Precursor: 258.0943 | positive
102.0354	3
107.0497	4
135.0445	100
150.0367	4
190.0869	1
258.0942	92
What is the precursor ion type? [M+H]+
Empirical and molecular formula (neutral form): C12H13F2NO3
Deduced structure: C(=O)(c1cccc(OC)c1)N1CC(OC(F)F)C1
MS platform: Bruker timsTOF Pro 2
Which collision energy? 20 eV
Collision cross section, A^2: 155.4
